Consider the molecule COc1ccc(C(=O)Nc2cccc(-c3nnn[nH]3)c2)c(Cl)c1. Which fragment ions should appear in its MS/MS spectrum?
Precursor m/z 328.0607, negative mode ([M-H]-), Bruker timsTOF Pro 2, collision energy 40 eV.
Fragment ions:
strong (>30%): 126.994 220.040 221.047
medium (5-30%): 103.043 140.053 235.053 256.016 257.025 300.047
